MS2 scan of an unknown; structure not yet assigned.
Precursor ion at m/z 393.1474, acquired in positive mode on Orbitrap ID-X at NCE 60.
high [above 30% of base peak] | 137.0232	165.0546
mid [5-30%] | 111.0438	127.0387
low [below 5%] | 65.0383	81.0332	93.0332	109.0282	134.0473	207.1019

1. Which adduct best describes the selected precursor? [M+H]+
2. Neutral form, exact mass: 392.1406
3. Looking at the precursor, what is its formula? C19H25N2O5S+
4. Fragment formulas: 165.0546 C9H9O3+
5. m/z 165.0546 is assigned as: C9H9O3+
6. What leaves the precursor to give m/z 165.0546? C10H16N2O2S
7. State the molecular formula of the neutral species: C19H24N2O5S
8. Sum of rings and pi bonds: 9
9. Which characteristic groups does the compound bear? amide, aniline nitrogen, sulfonamide, benzene ring
10. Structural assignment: CCCOc1ccc(C(=O)Nc2cccc(NS(C)(=O)=O)c2)cc1OCC
